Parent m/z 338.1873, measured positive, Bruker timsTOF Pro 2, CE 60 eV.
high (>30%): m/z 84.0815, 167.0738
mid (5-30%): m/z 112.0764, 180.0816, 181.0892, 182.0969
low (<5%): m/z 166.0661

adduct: [M+H]+
formula: C20H23N3O2
fragments: 182.0969 C13H12N+, 181.0892 C13H11N+, 167.0738 C12H9N+, 112.0764 C6H10NO+, 84.0815 C5H10N+
diagnostic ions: 84.0815 = tetrahydropyridinium (piperidine type)
rdbe: 11
smiles: Cc1cccc(C(NC(=O)CN2CCCCC2=O)c2ccccn2)c1
